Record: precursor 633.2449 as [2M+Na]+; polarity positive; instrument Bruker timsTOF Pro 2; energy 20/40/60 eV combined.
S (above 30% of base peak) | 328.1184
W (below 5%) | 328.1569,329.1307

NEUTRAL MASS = 305.1288
FORMULA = C14H16FN5O2
RDBE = 9
